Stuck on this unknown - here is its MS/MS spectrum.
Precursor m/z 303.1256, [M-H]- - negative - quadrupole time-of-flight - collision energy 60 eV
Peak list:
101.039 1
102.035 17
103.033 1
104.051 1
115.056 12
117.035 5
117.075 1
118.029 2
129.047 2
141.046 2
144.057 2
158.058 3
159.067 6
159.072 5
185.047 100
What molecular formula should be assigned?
C18H16N4O
State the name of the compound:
1-phenyl-N-[3-(pyridin-4-yl)-1H-pyrazol-5-yl]cyclopropane-1-carboxamide
Proposed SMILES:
O=C(Nc1cc(-c2ccncc2)n[nH]1)C1(c2ccccc2)CC1
